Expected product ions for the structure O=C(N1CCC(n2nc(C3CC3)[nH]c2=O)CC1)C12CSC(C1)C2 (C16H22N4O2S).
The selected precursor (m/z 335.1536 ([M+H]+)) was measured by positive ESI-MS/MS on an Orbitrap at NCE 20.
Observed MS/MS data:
strong (>30%): 335.1544
medium (5-30%): 82.0647 99.0259 127.0208 209.1398 210.0948 223.0747
weak (<5%): 191.1290
